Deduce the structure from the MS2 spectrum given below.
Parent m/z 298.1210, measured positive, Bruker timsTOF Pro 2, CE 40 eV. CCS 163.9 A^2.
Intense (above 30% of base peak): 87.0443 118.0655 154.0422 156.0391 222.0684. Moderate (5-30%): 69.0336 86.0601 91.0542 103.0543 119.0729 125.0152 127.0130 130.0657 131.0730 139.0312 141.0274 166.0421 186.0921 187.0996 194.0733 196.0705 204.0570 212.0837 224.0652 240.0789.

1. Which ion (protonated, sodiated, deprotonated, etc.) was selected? [M+H]+
2. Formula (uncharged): C15H20ClNO3
3. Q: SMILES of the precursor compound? CC1COC(c2ccccc2Cl)CN1CCCC(=O)O
